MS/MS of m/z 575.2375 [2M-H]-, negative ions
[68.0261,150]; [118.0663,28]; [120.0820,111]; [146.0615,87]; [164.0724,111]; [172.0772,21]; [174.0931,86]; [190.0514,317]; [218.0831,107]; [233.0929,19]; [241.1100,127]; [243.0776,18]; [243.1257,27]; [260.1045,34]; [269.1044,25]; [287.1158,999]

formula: C14H16N4O3
fragments: 287.1158 C14H15N4O3-, 190.0514 C10H8NO3-, 68.0261 C2H2N3-
smiles: CC(C(=O)Nc1cccc(CCC(=O)O)c1)n1cncn1
instrument: Bruker timsTOF Pro 2
collision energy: 60 eV
ccs: 224.1
